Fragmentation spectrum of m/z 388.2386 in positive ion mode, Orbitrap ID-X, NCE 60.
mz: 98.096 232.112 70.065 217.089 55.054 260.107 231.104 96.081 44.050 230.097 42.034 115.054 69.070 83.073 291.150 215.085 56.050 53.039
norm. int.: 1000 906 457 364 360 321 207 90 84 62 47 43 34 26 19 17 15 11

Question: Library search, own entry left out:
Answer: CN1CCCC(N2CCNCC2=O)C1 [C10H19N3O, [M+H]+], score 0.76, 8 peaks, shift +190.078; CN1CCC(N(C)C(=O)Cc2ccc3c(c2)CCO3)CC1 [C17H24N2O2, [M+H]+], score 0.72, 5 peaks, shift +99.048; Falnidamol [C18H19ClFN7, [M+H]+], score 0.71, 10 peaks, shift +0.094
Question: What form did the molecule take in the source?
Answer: [M+H]+
Question: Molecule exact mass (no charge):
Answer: 387.2311
Question: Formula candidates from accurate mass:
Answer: C25H29N3O (+0.7 ppm), C17H30F5N3O (+1.1 ppm), C14H32ClF2N7O (-3.0 ppm), C17H33F4N3S (-4.7 ppm); 23 CHNOPSFCl formulas within 5 ppm
Question: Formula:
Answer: C25H29N3O
Question: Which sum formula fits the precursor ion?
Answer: C25H30N3O+
Question: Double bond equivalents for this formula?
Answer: 13
Question: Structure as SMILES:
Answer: Cc1nc2ccccc2c(-c2ccccc2)c1CC(=O)N(C)C1CCN(C)CC1
Question: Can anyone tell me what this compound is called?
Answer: N-methyl-2-(2-methyl-4-phenylquinolin-3-yl)-N-(1-methylpiperidin-4-yl)acetamide
